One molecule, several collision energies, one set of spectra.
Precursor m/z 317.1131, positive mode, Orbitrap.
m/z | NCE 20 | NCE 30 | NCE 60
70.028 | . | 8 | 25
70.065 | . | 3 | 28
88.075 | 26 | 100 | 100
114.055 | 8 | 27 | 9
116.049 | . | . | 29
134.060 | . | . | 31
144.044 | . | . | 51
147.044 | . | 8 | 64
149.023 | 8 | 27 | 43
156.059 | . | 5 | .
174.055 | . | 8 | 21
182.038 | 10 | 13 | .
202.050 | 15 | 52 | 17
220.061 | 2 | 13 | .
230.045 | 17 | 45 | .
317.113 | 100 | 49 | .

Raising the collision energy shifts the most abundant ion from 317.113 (C16H17N2O5+) to 88.075 (C4H10NO+).
1. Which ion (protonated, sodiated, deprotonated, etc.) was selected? [M+H]+
2. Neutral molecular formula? C16H16N2O5
3. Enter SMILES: O=C(Cc1cc(-c2ccc3c(c2)OCO3)on1)N1CCOCC1
